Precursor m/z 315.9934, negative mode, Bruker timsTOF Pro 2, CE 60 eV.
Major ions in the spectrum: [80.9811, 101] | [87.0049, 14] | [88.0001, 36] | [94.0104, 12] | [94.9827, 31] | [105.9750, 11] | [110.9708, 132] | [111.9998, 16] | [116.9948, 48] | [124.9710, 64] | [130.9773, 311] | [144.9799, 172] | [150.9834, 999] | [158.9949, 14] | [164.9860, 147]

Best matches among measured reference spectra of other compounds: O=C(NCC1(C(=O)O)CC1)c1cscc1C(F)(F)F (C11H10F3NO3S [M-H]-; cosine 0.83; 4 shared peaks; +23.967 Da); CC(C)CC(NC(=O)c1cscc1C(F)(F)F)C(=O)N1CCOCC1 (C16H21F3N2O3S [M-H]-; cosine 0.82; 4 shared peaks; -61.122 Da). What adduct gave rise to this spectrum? [M-H]-. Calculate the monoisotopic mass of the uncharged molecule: 317.0003. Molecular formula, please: C9H10F3NO4S2. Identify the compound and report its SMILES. O=S(=O)(c1ccc(C(F)(F)F)s1)N(C)CCC(=O)O.
